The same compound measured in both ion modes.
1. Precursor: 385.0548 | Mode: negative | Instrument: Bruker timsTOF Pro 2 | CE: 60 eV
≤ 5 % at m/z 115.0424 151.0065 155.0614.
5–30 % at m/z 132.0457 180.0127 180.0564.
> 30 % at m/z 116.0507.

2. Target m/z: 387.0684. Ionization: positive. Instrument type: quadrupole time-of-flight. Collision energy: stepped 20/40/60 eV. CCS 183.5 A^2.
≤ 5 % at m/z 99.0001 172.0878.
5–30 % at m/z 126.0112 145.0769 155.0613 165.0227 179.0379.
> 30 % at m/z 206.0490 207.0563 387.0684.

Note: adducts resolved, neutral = 386.0621 from 385.0548 as [M-H]-, 386.0611 from 387.0684 as [M+H]+.
Proposed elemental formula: C18H15ClN4O2S
Fragment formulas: from the [M-H]- precursor, 180.0127 C8H6NO2S-, 155.0614 C10H7N2-, 116.0507 C8H6N-
In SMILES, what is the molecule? Cc1cc(NS(=O)(=O)c2cccc(CC#N)c2)n(-c2ccc(Cl)cc2)n1
